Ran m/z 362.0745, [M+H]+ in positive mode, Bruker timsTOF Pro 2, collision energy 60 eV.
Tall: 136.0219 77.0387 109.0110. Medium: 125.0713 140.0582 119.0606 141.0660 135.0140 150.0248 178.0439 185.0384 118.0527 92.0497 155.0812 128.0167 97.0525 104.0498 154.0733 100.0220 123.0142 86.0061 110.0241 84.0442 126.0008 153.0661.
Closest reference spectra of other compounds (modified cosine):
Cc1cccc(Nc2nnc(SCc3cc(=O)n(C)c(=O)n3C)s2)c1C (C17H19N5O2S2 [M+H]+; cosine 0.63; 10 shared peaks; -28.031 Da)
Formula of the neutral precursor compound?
C15H15N5O2S2
Assigned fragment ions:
178.0439 C8H8N3S+, 141.0660 C6H9N2O2+, 125.0713 C6H9N2O+, 92.0497 C6H6N+, 77.0387 C6H5+
Which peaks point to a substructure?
77.0387 = phenyl
SMILES:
C(Sc1nnc(Nc2ccccc2)s1)c1cc(=O)n(C)c(=O)n1C
